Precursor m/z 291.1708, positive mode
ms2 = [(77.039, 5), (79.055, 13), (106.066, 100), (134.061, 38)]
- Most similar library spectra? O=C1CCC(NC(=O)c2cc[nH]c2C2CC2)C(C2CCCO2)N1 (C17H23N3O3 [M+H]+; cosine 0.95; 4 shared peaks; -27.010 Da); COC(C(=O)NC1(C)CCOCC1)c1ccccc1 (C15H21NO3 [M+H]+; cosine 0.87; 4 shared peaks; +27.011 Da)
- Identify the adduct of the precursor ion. [M+H]+
- Molecular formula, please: C16H22N2O3
- Annotated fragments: 134.061 C8H8NO+, 106.066 C7H8N+, 79.055 C6H7+, 77.039 C6H5+
- Candidate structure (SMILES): O=C(NC1CC(O)C12CCOCC2)c1cc[nH]c1C1CC1
- Proposed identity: 2-cyclopropyl-N-[(1R,3R)-3-hydroxy-7-oxaspiro[3.5]nonan-1-yl]-1H-pyrrole-3-carboxamide
- MS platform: Bruker timsTOF Pro 2
- Collision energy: 40 eV
